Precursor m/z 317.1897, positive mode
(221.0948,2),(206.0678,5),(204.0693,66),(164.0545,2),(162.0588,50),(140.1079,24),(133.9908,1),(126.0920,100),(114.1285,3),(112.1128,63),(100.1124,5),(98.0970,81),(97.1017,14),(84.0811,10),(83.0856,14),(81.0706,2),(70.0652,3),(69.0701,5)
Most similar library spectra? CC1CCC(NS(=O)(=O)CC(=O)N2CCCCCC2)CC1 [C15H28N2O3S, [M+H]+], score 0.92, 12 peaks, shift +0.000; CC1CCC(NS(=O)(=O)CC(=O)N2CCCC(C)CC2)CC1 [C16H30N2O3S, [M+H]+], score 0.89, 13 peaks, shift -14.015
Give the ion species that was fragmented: [M+H]+
Formulas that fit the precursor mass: C15H28N2O3S (+1.1 ppm), C20H25FO2 (-4.5 ppm), C12H27ClF2N4O (-5.4 ppm), C17H29ClO3 (+6.0 ppm); 21 CHNOPSFCl formulas within 10 ppm
Molecular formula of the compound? C15H28N2O3S
Seeing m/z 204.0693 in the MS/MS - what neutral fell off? C7H15N
Diagnostic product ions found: 84.0811 = tetrahydropyridinium (piperidine type)
Please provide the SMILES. CC1CCC(NS(=O)(=O)CC(=O)N2CCCC(C)C2)CC1
MS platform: Bruker timsTOF Pro 2
Collision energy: 40 eV
CCS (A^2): 178.7
